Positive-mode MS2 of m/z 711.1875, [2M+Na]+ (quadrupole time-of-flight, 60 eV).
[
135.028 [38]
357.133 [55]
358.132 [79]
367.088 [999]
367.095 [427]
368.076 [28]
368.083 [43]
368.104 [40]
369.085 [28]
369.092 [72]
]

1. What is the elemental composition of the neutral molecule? C18H17FN2O2S
2. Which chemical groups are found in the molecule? amide, thioether, benzene ring, aryl fluoride
3. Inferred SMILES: CNC(=O)CN(C(=O)C1CSc2ccccc21)c1cccc(F)c1
4. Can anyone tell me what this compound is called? 2-[1-(2,3-dihydro-1-benzothiophen-3-yl)-N-(3-fluorophenyl)formamido]-N-methylacetamide
